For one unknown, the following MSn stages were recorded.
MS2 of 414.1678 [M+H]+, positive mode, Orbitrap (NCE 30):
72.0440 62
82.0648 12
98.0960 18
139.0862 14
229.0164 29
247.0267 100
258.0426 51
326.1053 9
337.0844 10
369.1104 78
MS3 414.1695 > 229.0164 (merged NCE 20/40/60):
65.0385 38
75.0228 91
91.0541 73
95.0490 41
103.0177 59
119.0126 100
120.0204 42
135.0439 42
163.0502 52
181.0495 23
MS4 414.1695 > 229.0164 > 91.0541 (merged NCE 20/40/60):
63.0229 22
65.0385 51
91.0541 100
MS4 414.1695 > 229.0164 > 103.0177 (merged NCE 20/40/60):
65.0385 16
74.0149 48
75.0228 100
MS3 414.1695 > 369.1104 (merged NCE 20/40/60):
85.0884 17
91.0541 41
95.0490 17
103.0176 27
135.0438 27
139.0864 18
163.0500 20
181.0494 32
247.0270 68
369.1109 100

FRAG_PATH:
C18H28N3O6S+ -(C9H19N3O)-> C9H9O5S+ -(C2H2O5S)-> C7H7+
C18H28N3O6S+ -(C9H19N3O)-> C9H9O5S+ -(C2H6O4S)-> C7H3O+
C18H28N3O6S+ -(C2H7N)-> C16H21N2O6S+
Question: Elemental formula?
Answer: C18H27N3O6S
Question: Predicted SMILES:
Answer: COC(=O)c1ccc(OC)c(S(=O)(=O)NCC2CCN(C(=O)N(C)C)CC2)c1
